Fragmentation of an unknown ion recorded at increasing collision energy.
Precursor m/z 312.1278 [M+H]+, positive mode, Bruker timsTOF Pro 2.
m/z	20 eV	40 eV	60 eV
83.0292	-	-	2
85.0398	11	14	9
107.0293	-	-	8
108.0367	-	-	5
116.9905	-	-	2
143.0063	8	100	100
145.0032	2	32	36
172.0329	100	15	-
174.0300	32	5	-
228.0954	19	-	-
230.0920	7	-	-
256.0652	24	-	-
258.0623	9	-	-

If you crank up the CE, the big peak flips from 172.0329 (C8H8ClFN+) to 143.0063 (C7H5ClF+).
1. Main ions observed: 256.0652 C11H12ClFN3O+; 228.0954 C12H16ClFN+; 172.0329 C8H8ClFN+; 143.0063 C7H5ClF+; 85.0398 C3H5N2O+
2. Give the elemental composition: C15H19ClFN3O
3. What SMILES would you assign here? Cc1nnc(CN(Cc2cc(F)ccc2Cl)C(C)(C)C)o1
